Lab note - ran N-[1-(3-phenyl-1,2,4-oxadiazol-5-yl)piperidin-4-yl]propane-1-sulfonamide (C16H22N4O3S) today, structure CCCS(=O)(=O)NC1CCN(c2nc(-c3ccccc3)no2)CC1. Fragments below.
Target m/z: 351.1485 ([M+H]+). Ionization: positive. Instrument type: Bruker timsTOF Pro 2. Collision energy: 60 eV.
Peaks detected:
FAINT (0-5%)	70.067 [C4H8N+] 80.050 [C5H6N+]
MODERATE (5-30%)	67.056 [C5H7+] 77.039 [C6H5+] 81.997 [H4NO2S+] 82.066 [C5H8N+] 98.061 104.050 145.040 [C8H5N2O+]
INTENSE (30-100%)	84.082 [C5H10N+] 99.056 127.087
